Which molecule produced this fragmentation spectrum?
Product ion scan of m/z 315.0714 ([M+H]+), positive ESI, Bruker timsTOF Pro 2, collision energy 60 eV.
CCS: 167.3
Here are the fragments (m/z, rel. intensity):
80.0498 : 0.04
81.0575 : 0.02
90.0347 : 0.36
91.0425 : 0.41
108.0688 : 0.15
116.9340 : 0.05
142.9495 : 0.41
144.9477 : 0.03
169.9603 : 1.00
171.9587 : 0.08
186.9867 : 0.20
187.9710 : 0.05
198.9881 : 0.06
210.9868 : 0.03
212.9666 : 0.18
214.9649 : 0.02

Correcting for [M+H]+, the parent compound comes out at 315.0714 - 1.0073 = 314.0641 Da.
Allowing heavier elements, C13H19BrN2O2 fits at +3.6 ppm (RDBE 5).
Going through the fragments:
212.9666 C7H6BrN2O+, loss of C6H14O
186.9867 C6H8BrN2+, loss of C7H12O2
169.9603 C6H5BrN+, loss of C7H15NO2
91.0425 C6H5N+, loss of C7H15BrNO2
90.0347 C6H4N+, loss of C7H16BrNO2
Annotation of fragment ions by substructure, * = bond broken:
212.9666 *C(=O)Nc1cc(C)c(Br)cn1
186.9867 *Nc1cc(C)c(Br)cn1
169.9603 *c1cc(C)c(Br)cn1
91.0425 *c1cc(C)c(*)cn1
Formula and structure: C13H19BrN2O2; CCC(C)C(OC)C(=O)Nc1cc(C)c(Br)cn1
